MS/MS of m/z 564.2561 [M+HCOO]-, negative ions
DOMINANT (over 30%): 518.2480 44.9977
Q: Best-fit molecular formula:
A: C25H32F3N7O2
Q: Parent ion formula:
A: C26H33F3N7O4-
Q: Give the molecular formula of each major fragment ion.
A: 518.2480 C25H31F3N7O2-
Q: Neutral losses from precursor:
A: CH2O2 (formic acid from the adduct) to 518.2480
Q: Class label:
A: Phenylpiperidines
Q: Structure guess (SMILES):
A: c1(C2CCN(C3=Nn4c(nnc4C(F)(F)F)CC3)CC2)ccc(OCCN2CCN(C(C)=O)CC2)cc1
Q: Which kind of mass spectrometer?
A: Orbitrap ID-X
Q: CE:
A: 20% (normalized)
